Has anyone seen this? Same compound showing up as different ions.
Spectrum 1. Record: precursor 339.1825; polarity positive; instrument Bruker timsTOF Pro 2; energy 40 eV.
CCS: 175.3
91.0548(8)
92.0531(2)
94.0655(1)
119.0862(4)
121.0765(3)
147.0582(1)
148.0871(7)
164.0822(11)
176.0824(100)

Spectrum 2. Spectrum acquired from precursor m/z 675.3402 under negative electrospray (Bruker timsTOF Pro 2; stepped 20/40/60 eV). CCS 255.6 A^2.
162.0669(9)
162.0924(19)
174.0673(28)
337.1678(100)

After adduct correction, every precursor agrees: 338.1752 from 339.1825 as [M+H]+, 338.1737 from 675.3402 as [2M-H]-.
- Anyone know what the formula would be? C19H22N4O2
- What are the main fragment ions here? from the [M+H]+ precursor, 176.0824 C9H10N3O+, 164.0822 C8H10N3O+, 148.0871 C8H10N3+, 119.0862 C9H11+, 91.0548 C7H7+
- SMILES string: Cc1nc2cc(=O)[nH]n2c(C)c1CNC(=O)C(C)Cc1ccccc1
